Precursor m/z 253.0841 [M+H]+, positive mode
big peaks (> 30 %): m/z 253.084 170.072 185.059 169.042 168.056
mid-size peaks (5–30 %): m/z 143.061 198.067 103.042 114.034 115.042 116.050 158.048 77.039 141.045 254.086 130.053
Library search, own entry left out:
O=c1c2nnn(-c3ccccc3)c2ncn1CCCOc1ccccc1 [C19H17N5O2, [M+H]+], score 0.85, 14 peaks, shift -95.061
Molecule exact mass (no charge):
252.0760
Possible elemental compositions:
C10H17ClO5 (+1.5 ppm), C12H8N6O (+3.4 ppm), C8H16N2O5S (-4.6 ppm), C11H12N2O5 (+8.7 ppm); 26 CHNOPSFCl formulas within 10 ppm
MolecularFormula:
C12H8N6O
Formula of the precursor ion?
C12H9N6O+
Diagnostic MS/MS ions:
77.039 = phenyl
Inferred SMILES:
N#CCn1cnc2c(nnn2-c2ccccc2)c1=O
Which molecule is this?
2-{7-oxo-3-phenyl-3H,6H,7H-[1,2,3]triazolo[4,5-d]pyrimidin-6-yl}acetonitrile
MS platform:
Bruker timsTOF Pro 2
Which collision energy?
20/40/60 eV combined
Collision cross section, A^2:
156.8
